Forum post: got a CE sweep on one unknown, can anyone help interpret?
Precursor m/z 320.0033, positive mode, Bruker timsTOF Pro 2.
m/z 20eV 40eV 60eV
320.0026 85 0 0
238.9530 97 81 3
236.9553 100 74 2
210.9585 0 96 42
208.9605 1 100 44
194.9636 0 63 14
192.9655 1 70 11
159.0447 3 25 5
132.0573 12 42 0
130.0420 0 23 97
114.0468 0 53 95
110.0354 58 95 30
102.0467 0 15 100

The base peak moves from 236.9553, C10H6BrO2+, at the lowest energy to 102.0467, C8H6+, at the highest.
How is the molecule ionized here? [M+H]+. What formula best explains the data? C13H10BrN3O2. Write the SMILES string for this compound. O=C(Nc1cc[nH]n1)C1=Cc2cc(Br)ccc2OC1.
